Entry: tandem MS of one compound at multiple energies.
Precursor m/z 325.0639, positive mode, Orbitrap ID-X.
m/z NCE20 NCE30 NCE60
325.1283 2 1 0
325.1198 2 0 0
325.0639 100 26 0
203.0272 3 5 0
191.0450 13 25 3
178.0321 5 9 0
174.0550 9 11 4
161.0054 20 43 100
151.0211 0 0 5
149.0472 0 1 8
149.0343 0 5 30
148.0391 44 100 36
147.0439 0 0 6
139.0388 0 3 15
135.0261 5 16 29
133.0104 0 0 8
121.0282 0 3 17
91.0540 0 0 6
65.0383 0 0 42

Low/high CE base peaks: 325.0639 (C17H13N2O3S+) / 161.0054 (C9H5OS+).
adduct: [M+H]+
fragments: 191.0450 C9H7N2O3+; 161.0054 C9H5OS+; 149.0343 C7H5N2O2+; 148.0391 C8H6NO2+; 135.0261 C8H7S+; 121.0282 C7H5O2+; 65.0383 C5H5+
formula: C17H12N2O3S
smiles: O=C(NN=Cc1ccc2c(c1)OCO2)c1csc2ccccc12
